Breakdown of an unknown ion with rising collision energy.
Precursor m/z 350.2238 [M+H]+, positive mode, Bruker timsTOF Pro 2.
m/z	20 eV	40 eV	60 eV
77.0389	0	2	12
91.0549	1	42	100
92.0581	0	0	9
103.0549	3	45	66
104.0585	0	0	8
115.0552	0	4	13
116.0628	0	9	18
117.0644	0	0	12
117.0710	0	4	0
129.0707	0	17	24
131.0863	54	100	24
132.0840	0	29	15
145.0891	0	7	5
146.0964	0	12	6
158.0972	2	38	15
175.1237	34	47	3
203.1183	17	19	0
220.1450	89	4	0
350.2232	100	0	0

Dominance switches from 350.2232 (C22H28N3O+) to 91.0549 (C7H7+) across the collision energy range.
Q: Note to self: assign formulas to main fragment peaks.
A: 220.1450 C12H18N3O+, 203.1183 C12H15N2O+, 175.1237 C11H15N2+, 158.0972 C11H12N+, 146.0964 C10H12N+, 131.0863 C10H11+, 129.0707 C10H9+, 116.0628 C9H8+
Q: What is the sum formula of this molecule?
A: C22H27N3O
Q: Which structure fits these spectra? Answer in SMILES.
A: NC1CN(CC(=O)NC2(c3ccccc3)CCC2)CC1c1ccccc1
